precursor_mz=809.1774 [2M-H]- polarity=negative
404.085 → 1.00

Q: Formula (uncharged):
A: C19H14F3N3O4
Q: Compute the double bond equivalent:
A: 13
Q: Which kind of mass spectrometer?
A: Bruker timsTOF Pro 2
Q: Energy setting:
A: 20 eV
Q: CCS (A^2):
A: 279.1
